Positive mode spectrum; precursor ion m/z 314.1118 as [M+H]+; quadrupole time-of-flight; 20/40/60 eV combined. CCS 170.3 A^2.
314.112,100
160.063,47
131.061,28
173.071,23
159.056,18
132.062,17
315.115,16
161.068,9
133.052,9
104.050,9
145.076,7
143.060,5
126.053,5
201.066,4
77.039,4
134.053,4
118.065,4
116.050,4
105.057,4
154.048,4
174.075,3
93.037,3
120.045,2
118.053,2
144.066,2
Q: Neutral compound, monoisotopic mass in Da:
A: 313.1038
Q: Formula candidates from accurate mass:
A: C17H16FN3S (-1.2 ppm), C14H14F3N3O2 (+2.3 ppm), C12H11N9O2 (+3.0 ppm), C8H17ClFN7O3 (-6.5 ppm), C11H18F3N3O2S (-8.5 ppm); 45 CHNOPSFCl formulas within 10 ppm
Q: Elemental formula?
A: C14H14F3N3O2
Q: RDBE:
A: 8
Q: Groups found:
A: amide; benzene ring; pyrazole; trifluoromethyl
Q: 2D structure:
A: CN(CC(F)(F)F)C(=O)COc1ccc(-n2cccn2)cc1
